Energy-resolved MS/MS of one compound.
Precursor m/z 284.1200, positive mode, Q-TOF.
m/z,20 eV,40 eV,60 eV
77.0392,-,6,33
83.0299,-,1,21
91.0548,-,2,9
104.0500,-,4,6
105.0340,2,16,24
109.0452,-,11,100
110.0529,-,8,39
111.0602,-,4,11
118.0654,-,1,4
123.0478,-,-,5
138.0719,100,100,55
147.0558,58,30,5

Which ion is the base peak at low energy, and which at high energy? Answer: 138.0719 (C8H9FN+) and 109.0452 (C7H6F+), respectively.
Adduct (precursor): [M+H]+. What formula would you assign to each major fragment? 147.0558 C8H7N2O+, 138.0719 C8H9FN+, 111.0602 C7H8F+, 110.0529 C7H7F+, 109.0452 C7H6F+. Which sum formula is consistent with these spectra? C16H14FN3O. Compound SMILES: Cc1ccc(NCc2nnc(-c3ccccc3)o2)cc1F.
